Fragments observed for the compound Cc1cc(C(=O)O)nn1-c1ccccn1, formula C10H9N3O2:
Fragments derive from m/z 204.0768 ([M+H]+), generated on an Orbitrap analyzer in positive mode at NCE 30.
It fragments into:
96.0444[8]|117.0573[27]|119.0604[5]|132.0808[3]|158.0713[18] <C9H8N3+>|160.0869[45] <C9H10N3+>|186.0662[100] <C10H8N3O+>|204.0769[3] <C10H10N3O2+>.
